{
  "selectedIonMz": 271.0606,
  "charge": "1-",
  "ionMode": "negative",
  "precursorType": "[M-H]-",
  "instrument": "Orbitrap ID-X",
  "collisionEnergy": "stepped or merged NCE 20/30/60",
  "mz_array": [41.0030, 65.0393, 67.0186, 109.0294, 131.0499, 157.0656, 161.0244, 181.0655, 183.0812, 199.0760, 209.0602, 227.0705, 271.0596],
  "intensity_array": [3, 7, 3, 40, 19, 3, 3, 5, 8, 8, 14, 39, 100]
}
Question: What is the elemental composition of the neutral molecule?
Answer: C15H12O5
Question: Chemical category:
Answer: Benzofuranones
Question: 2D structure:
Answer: c12cc(C)cc(O)c1C(c1c(O)cccc1O)OC2=O
Question: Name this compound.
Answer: 3-(2,6-dihydroxyphenyl)-4-hydroxy-6-methyl-3H-2-benzofuran-1-one
